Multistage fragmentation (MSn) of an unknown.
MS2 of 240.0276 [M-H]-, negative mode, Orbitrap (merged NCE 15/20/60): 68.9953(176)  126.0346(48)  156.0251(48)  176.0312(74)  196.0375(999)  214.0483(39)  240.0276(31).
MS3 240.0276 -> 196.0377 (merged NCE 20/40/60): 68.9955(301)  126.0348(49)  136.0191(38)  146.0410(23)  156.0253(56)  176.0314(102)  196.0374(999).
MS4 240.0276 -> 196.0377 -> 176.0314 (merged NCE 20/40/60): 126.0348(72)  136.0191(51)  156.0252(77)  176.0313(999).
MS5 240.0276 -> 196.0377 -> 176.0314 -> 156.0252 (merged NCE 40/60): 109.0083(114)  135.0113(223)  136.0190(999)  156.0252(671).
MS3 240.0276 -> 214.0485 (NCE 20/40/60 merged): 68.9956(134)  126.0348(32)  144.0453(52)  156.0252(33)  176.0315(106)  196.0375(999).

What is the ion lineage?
C11H5F3NO2- -(CO2)-> C10H5F3N- -(FH)-> C10H4F2N- -(FH)-> C10H3FN-
Formula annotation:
C11H6F3NO2
Any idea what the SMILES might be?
O=C(O)c1cnc2ccccc2c1C(F)(F)F
